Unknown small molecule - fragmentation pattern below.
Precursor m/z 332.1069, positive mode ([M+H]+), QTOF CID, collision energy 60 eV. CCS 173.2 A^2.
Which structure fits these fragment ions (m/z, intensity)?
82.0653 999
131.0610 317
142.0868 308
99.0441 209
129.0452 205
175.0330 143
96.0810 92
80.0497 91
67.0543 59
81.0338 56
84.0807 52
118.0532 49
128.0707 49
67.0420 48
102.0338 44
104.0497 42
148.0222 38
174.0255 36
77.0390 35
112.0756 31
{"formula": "C16H17N3O3S", "name": "1-[2-(quinazolin-4-ylsulfanyl)acetyl]piperidine-4-carboxylic acid", "smiles": "O=C(O)C1CCN(C(=O)CSc2ncnc3ccccc23)CC1"}
